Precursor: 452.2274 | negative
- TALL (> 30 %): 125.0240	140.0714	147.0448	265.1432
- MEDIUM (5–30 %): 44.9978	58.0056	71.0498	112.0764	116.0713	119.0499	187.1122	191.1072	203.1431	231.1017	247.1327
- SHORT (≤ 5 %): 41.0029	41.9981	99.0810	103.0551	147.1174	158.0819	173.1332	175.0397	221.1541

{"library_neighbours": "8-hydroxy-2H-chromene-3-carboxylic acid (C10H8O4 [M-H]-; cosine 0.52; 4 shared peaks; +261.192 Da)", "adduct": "[M+HCOO]-", "formula": "C22H33NO6", "fragments": "265.1432 C15H21O4-, 147.0448 C9H7O2-, 140.0714 C7H10NO2-, 125.0240 C6H5O3-, 44.9978 CHO2-", "np_class": "Terpenoids / Sesquiterpenoids", "groups": "ester, lactone, amide, alcohol", "smiles": "CC(=O)NC(C(=O)OC1CCC(C)(C)C2CC=C3C(=O)OCC3(O)C12C)C(C)C", "name": "Berkedrimane B", "reported_from": "Penicillium solitum", "instrument": "Orbitrap ID-X", "collision_energy": "NCE 60%"}
